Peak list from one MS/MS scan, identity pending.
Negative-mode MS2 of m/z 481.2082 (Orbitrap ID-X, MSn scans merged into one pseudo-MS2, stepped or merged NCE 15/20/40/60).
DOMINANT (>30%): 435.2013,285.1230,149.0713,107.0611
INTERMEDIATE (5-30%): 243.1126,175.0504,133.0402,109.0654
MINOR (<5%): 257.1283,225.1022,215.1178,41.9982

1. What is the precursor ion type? [M+HCOO]-
2. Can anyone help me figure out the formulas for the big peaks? 285.1230 C16H17N2O3-; 149.0713 C8H9N2O-; 107.0611 C6H7N2-
3. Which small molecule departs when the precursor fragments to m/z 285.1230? C9H12N2O3
4. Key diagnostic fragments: 41.9982 = cyanate
5. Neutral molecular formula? C24H28N4O4
6. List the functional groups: amide, benzene ring
7. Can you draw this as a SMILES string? CC(=O)Nc1cccc(NC(=O)C2CCC(C(=O)Nc3cccc(NC(C)=O)c3)CC2)c1
8. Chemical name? N,N'-bis[3-(acetylamino)phenyl]cyclohexane-1,4-dicarboxamide
